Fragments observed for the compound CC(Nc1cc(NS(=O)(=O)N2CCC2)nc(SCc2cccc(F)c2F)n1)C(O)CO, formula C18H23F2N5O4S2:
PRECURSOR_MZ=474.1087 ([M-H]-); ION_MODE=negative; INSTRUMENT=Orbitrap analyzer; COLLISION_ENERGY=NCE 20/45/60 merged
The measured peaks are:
+++ over 30% at m/z 474.1072 [C18H22F2N5O4S2-].
++ 5 to 30% at m/z 57.9752 [CNS-]	65.0141	77.9652 [NO2S-]	133.0517	134.0596	135.0230 [C3H7N2O2S-]	153.0667	195.0882.
+ up to 5% at m/z 66.0093	102.9488	107.0359	108.0563	135.0673	146.9382	353.0882.
